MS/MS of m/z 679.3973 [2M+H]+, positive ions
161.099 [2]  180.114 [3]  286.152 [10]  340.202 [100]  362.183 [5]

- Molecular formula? C20H25N3O2
- Exercise: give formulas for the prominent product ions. 340.202 C20H26N3O2+, 180.114 C9H14N3O+
- Resolved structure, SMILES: CC(c1ccncc1)N(C)C(=O)NCc1ccccc1OCC1CC1
- Instrument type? Bruker timsTOF Pro 2
- Energy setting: 40 eV
- CCS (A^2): 265.9
